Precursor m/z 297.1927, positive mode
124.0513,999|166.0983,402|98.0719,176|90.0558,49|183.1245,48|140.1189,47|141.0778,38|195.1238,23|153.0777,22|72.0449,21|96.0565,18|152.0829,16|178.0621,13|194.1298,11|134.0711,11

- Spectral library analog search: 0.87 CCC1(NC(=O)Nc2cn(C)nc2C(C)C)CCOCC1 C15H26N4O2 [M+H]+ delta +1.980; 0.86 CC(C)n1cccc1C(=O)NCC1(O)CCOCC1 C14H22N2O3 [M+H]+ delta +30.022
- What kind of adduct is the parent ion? [M+H]+
- Which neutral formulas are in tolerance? C14H24N4O3 (+2.0 ppm), C12H29N2O4P (-3.6 ppm), C9H25ClN8O (+4.9 ppm), C14H24F4N2 (-7.2 ppm), C14H27ClF2N2 (+7.9 ppm); 12 CHNOPSFCl formulas within 10 ppm
- Chemical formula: C14H24N4O3
- Which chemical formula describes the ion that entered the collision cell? C14H25N4O3+
- Which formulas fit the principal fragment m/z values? 166.0983 C8H12N3O+; 124.0513 C5H6N3O+; 98.0719 C4H8N3+
- What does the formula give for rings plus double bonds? 5
- Name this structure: propan-2-yl 3-({[5-methyl-1-(propan-2-yl)-1H-pyrazol-3-yl]carbamoyl}amino)propanoate
- Inferred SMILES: Cc1cc(NC(=O)NCCC(=O)OC(C)C)nn1C(C)C
- Which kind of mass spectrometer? Bruker timsTOF Pro 2
- Collision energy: 40 eV
- Collision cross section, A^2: 175.7
